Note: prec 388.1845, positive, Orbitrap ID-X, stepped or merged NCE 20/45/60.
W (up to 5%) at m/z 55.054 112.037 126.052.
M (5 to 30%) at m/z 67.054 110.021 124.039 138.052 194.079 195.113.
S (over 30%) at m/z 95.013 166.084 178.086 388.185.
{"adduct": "[M+H]+", "neutral_mass": "387.1770", "precursor_ion": "C18H25F3N3O3+", "fragments": "178.086 C10H12NO2+, 166.084 C7H11F3N+, 95.013 C5H3O2+", "formula": "C18H24F3N3O3", "smiles": "O=C(NC1CCN(C(=O)c2ccco2)CC1)C1CCCN(CC(F)(F)F)C1"}
